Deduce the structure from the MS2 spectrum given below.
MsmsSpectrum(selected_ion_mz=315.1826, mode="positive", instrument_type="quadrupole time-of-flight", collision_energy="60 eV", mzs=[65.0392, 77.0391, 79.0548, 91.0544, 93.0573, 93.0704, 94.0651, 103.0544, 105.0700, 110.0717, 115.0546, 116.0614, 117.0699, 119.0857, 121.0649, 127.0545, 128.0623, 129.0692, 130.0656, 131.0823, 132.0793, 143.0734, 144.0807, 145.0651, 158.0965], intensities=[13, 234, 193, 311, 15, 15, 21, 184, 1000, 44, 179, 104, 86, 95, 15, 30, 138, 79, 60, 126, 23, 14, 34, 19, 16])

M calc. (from [M+H]+): 315.1826 - 1.0073 = 314.1753 Da
27 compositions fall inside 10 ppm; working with C17H22N4O2 (+3.3 ppm; RDBE 9).
Here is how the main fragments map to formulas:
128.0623 C10H8+, loss of C7H15N4O2
119.0857 C9H11+, loss of C8H12N4O2
116.0614 C9H8+, loss of C8H15N4O2
115.0546 C9H7+, loss of C8H16N4O2
105.0700 C8H9+, loss of C9H14N4O2
103.0544 C8H7+, loss of C9H16N4O2
91.0544 C7H7+, loss of C10H16N4O2; benzyl/tropylium
79.0548 C6H7+, loss of C11H16N4O2
77.0391 C6H5+, loss of C11H18N4O2; phenyl
The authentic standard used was 2-(4-cyclopropyl-1H-1,2,3-triazol-1-yl)-N-[1-hydroxy-3-(2-methylphenyl)propan-2-yl]acetamide, C17H22N4O2, SMILES c1(C)ccccc1CC(CO)NC(=O)Cn1cc(C2CC2)nn1.
